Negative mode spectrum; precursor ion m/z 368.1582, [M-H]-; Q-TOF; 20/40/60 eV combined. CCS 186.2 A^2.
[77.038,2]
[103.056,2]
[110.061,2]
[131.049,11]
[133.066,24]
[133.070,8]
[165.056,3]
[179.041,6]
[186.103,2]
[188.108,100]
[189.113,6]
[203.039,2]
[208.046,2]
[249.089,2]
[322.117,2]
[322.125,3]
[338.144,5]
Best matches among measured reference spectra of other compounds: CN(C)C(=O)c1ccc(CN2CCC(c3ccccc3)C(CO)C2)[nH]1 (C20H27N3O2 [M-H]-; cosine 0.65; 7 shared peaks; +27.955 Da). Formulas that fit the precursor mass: C21H21F2N3O (+0.6 ppm), C9H24F4N7O2P (-2.8 ppm), C14H18F3N9 (+4.7 ppm), C20H29Cl2NO (+7.7 ppm), C12H24F5N3O4 (-8.7 ppm); 64 CHNOPSFCl formulas within 10 ppm. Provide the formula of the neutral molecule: C21H21F2N3O. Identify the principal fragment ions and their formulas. 338.144 C20H18F2N3-; 188.108 C12H14NO-; 179.041 C9H5F2N2-; 133.066 C9H9O-; 131.049 C9H7O-. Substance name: [(3R,4R)-1-[2-(difluoromethyl)quinazolin-4-yl]-4-phenylpiperidin-3-yl]methanol. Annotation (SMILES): OCC1CN(c2nc(C(F)F)nc3ccccc23)CCC1c1ccccc1.
